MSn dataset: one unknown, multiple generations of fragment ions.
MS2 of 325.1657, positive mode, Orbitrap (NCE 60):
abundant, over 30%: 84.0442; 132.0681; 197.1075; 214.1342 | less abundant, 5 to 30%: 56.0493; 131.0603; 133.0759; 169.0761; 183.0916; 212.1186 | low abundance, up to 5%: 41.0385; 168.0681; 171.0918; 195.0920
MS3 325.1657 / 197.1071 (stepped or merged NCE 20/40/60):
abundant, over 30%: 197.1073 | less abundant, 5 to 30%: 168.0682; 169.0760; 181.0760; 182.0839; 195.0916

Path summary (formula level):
C18H21N4O2+, minus C5H8N2O2 gives C13H13N2+
- Adduct: [M+H]+
- Molecular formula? C18H20N4O2
- Best-matching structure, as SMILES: c12ncccc1ccc(C1CCN(C(=O)C3CCC(=O)N3)CC1)n2
- Identify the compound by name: 5-[4-(1,8-naphthyridin-2-yl)piperidine-1-carbonyl]pyrrolidin-2-one
